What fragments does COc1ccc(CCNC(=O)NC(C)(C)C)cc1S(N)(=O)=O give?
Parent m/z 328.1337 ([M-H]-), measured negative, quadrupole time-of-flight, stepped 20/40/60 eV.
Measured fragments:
-----
77.9658(6) [NO2S-]
79.9818(5) [H2NO2S-]
133.0534(6)
176.0593(5)
185.0153(13) [C7H7NO3S-]
212.0389(12) [C9H10NO3S-]
229.0650(2) [C9H13N2O3S-]
255.0450(100) [C10H11N2O4S-]
328.1346(5) [C14H22N3O4S-]
-----
